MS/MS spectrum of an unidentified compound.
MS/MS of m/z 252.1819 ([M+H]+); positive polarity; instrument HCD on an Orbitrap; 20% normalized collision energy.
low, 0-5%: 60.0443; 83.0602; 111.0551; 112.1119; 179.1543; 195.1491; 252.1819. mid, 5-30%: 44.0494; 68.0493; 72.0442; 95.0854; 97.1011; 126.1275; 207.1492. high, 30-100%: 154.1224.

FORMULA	C12H21N5O
SMILES	c1c(CN)nnn1CC(=O)NCC1CCCCC1
